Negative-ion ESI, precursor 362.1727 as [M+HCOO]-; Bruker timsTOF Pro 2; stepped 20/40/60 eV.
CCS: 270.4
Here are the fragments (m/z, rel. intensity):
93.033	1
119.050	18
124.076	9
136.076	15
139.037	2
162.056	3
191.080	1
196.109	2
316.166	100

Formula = C17H23N3O3
Smiles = CC(NC(=O)NCc1nc(C(C)(C)C)co1)c1cccc(O)c1
